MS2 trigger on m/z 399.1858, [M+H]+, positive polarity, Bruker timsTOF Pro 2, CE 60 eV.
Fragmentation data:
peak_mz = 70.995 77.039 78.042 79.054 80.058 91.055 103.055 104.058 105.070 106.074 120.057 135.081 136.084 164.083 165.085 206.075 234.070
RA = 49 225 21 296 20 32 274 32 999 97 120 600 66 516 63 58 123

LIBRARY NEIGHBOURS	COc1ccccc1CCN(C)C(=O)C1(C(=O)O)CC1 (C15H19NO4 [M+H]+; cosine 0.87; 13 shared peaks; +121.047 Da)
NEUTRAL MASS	398.1776
CANDIDATE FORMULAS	C21H32ClO3P (+1.9 ppm), C21H26N4O2S (+2.2 ppm), C10H26ClF3N8O3 (+4.2 ppm), C16H29F6O2P (-6.1 ppm), C26H26N2S (-7.9 ppm); 105 CHNOPSFCl formulas within 10 ppm
FORMULA	C21H26N4O2S
PRECURSOR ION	C21H27N4O2S+
FRAGMENTS	135.081 C9H11O+, 105.070 C8H9+, 103.055 C8H7+, 79.054 C6H7+, 77.039 C6H5+
SMILES	CN(Cc1csc(-c2c(C)c(C)nn(C)c2=O)n1)C(C)c1ccccc1OC
